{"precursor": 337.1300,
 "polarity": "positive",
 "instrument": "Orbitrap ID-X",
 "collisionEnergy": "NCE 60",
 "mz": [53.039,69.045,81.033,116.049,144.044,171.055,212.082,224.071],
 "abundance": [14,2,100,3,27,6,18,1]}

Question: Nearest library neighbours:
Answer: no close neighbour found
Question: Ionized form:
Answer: [M+H]+
Question: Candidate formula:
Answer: C18H16N4O3
Question: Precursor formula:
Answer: C18H17N4O3+
Question: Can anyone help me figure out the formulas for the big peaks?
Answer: 212.082 C12H10N3O+, 171.055 C10H7N2O+, 116.049 C8H6N+, 81.033 C5H5O+, 53.039 C4H5+
Question: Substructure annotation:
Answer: amide; benzene ring; indole; furan
Question: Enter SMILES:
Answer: Cc1nnc(-c2cc3ccccc3n2CC(=O)NCc2ccco2)o1
